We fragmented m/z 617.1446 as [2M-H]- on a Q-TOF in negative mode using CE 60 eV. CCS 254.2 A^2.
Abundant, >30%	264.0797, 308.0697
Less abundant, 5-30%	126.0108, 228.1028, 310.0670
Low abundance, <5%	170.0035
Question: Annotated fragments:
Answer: 308.0697 C15H15ClNO4-, 264.0797 C14H15ClNO2-, 228.1028 C14H14NO2-, 126.0108 C6H5ClN-
Question: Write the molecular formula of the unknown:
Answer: C15H16ClNO4
Question: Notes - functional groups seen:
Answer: carboxylic acid, amide, benzene ring, aryl chloride
Question: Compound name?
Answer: rac-4-[(3aR,6aS)-hexahydro-2H-cyclopenta[b]furan-3a-amido]-2-chlorobenzoic acid
Question: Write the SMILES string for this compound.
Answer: c1(Cl)cc(NC(=O)C23CCCC2OCC3)ccc1C(=O)O
